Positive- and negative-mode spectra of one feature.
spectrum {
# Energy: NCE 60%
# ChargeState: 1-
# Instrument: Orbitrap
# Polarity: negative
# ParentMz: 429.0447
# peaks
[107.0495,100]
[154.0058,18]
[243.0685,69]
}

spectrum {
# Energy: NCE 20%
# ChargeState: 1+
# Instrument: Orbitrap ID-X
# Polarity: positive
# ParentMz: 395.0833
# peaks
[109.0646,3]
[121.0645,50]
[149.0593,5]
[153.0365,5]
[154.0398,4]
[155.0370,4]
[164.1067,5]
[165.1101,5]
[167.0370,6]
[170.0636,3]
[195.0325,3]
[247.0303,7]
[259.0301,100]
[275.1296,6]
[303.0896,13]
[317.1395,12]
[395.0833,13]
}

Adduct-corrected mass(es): 394.0753 from 429.0447 as [M+Cl]-, 394.0760 from 395.0833 as [M+H]+.
- Determine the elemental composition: C18H19ClN2O4S
- Peak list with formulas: from the [M+H]+ precursor, 303.0896 C16H16ClN2O2+, 259.0301 C10H12ClN2O2S+, 247.0303 C9H12ClN2O2S+, 167.0370 C8H8ClN2+, 121.0645 C8H9O+
- Annotated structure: Cc1cccc(OCC(=O)Nc2ccc(Cl)c(N3CCCS3(=O)=O)c2)c1
